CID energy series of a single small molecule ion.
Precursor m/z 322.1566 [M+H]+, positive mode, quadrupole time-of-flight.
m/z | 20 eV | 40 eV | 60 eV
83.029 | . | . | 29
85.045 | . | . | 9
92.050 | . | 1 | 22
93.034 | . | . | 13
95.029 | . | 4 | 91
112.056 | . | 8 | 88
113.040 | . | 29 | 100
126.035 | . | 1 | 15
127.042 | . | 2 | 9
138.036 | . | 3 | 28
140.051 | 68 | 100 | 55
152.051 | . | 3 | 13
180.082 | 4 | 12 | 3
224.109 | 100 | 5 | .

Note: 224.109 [C12H15FNO2+] is the top peak at low CE, replaced by 113.040 [C6H6FO+] once the energy is high.
Question: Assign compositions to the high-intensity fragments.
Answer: 224.109 C12H15FNO2+, 180.082 C10H11FNO+, 152.051 C8H7FNO+, 140.051 C7H7FNO+, 138.036 C7H5FNO+, 126.035 C6H5FNO+, 113.040 C6H6FO+, 112.056 C6H7FN+
Question: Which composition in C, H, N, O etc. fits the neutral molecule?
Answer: C16H20FN3O3
Question: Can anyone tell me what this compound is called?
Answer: N-[(3-ethyl-1,2,4-oxadiazol-5-yl)methyl]-5-fluoro-2-[(oxolan-2-yl)methoxy]aniline
Question: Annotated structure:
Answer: CCc1noc(CNc2cc(F)ccc2OCC2CCCO2)n1
